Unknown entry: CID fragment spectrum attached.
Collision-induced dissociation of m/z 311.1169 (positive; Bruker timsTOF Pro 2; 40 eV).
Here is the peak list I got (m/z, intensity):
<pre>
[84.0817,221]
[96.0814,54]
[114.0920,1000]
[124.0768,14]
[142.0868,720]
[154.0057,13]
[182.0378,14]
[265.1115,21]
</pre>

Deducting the [M+H]+ adduct from the precursor gives 311.1169 - 1.0073 = 310.1096 Da.
47 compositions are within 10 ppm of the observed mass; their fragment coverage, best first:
C15H19ClN2O3 +3.9 ppm, 100%
C14H19N2O4P +4.4 ppm, 100%
C13H15FN4O4 +6.1 ppm, 100%
Candidates C15H19ClN2O3 and C14H19N2O4P share identical fragment coverage; final call C15H19ClN2O3 (+3.9 ppm, RDBE 7).
Top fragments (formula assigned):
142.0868 C7H12NO2+, loss of C8H8ClNO
114.0920 C6H12NO+, loss of C9H8ClNO2
96.0814 C6H10N+, loss of C9H10ClNO3
84.0817 C5H10N+, loss of C10H10ClNO3
All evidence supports C15H19ClN2O3 with the connectivity CC1(C(=O)O)CCCN1CCC(=O)Nc1ccc(Cl)cc1.
